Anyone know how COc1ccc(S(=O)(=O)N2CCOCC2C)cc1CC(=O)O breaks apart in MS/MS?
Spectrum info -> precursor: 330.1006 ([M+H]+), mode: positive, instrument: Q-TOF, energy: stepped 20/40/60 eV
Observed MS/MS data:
229.0176	100	C9H9O5S+
109.0648	27	C7H9O+
137.0604	23	C8H9O2+
77.0382	22	C6H5+
165.0547	22	C9H9O3+
100.0765	15	C5H10NO+
133.0279	14	C8H5O2+
105.0339	13	C7H5O+
149.0231	12	C8H5O3+
79.0539	12	C6H7+
330.1014	10	C14H20NO6S+
107.0500	10	C7H7O+
94.0411	10
181.0511	9
121.0282	6	C7H5O2+
134.0365	4	C8H6O2+
CCS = 167.3
